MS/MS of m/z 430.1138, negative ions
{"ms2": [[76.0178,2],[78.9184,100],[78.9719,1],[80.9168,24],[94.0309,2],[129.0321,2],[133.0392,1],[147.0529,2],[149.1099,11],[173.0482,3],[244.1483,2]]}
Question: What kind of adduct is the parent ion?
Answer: [M-H]-
Question: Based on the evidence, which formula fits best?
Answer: C21H26BrN3O2
Question: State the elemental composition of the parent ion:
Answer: C21H25BrN3O2-
Question: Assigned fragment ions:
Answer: 149.1099 C9H13N2-, 78.9184 Br-
Question: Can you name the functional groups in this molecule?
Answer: amide; benzene ring; pyridine; aryl bromide
Question: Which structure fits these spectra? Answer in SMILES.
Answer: CCN(CC)c1ccc(C(=O)NC2(c3cccc(Br)c3)CCOCC2)cn1
Question: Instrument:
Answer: Bruker timsTOF Pro 2
Question: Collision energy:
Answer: 60 eV
Question: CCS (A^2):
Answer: 205.6
